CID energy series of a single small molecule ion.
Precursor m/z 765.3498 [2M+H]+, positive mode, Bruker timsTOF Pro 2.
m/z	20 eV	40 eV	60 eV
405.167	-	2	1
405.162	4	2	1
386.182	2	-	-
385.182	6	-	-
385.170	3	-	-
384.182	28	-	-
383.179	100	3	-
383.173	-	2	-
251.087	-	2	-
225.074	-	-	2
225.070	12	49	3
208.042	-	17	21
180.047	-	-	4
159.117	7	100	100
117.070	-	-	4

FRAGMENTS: 225.070 C10H13N2O2S+, 208.042 C10H10NO2S+, 159.117 C12H15+
FORMULA: C22H26N2O2S
SMILES: c1cc(NC(C)=O)ccc1SCC(=O)NC(C)c1ccc2c(c1)CCCC2
